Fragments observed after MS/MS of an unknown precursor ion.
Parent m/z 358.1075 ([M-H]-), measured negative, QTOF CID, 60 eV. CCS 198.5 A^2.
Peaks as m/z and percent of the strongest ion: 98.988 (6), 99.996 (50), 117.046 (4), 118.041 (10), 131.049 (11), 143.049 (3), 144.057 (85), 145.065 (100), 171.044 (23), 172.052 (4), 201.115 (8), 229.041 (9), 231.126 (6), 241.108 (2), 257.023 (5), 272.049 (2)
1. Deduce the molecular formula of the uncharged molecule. C17H18ClN5O2
2. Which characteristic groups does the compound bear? amide; tertiary amine; benzene ring; morpholine; imidazole; aryl chloride
3. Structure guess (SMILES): O=C(Nc1ccc2nc(CN3CCOCC3)[nH]c2c1)c1cc(Cl)c[nH]1
